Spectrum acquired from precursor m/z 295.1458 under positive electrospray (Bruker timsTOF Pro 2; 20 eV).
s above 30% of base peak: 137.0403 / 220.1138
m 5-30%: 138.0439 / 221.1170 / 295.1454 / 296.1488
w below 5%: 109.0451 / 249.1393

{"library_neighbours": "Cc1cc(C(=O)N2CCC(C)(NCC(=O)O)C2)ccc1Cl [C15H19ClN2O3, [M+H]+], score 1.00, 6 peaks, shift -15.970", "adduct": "[M+H]+", "neutral_mass": "294.1380", "candidate_formulas": "C15H19FN2O3 (+1.9 ppm), C23H18 (-7.9 ppm), C10H22N4O4S (+8.0 ppm); 25 CHNOPSFCl formulas within 10 ppm", "formula": "C15H19FN2O3", "precursor_ion": "C15H20FN2O3+", "fragments": "220.1138 C13H15FNO+, 137.0403 C8H6FO+", "smiles": "Cc1cc(C(=O)N2CCC(C)(NCC(=O)O)C2)ccc1F"}
